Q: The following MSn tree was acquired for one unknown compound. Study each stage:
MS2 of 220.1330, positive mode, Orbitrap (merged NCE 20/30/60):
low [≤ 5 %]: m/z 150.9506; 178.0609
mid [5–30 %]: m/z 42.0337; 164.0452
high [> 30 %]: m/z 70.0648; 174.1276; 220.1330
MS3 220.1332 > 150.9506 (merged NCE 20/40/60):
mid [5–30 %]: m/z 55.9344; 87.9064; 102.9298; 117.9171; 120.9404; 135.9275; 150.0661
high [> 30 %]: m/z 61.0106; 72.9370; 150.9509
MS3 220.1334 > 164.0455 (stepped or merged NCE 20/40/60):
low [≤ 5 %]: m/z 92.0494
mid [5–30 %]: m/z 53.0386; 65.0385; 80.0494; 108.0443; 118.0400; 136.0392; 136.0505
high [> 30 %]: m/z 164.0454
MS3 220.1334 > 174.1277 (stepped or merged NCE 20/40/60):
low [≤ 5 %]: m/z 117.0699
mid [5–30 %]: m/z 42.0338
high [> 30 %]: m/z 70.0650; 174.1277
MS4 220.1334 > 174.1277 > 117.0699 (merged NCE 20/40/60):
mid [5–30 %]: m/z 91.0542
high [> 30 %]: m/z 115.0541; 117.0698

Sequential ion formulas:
C13H18NO2+ -(CH2O2)-> C12H16N+ -(C3H7N)-> C9H9+
1. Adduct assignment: [M+H]+
2. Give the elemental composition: C13H17NO2
3. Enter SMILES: CN1CCC(c2ccccc2)CC1C(=O)O
